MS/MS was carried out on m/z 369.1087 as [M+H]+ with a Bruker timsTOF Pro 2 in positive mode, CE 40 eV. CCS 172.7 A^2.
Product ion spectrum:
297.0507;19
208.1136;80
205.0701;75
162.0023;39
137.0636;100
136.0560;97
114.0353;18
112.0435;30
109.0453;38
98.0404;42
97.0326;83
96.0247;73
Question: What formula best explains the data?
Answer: C17H18F2N2O3S
Question: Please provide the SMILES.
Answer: c1(F)cncc(S(=O)(=O)N2CC(c3cccc(F)c3)OCC2(C)C)c1
